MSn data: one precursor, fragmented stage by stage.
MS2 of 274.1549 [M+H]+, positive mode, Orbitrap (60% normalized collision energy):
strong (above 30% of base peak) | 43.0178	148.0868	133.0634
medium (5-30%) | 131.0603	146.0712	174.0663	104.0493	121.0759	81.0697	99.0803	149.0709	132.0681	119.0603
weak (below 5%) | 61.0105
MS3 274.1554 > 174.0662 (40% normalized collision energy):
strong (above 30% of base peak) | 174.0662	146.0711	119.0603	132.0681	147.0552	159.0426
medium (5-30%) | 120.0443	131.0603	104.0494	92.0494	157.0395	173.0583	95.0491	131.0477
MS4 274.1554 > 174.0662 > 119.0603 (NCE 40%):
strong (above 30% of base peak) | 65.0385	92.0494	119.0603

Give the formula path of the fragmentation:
C15H20N3O2+ -(C6H12O)-> C9H8N3O+ -(C2HNO)-> C7H7N2+
Elemental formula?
C15H19N3O2
Assigned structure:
C1(C(=O)Nc2cc(C)c3cn[nH]c3c2)OC(C)CC1C
